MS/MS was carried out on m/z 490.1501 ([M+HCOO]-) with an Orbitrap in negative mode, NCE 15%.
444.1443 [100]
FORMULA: C21H24ClN5O4
FRAGMENTS: 444.1443 C21H23ClN5O4-
SMILES: COc1cc(NC(=O)C2CCCN(c3nnc4ccc(Cl)cn34)C2)cc(OC)c1OC
NAME: 1-{6-CHLORO-[1,2,4]TRIAZOLO[4,3-A]PYRIDIN-3-YL}-N-(3,4,5-TRIMETHOXYPHENYL)PIPERIDINE-3-CARBOXAMIDE
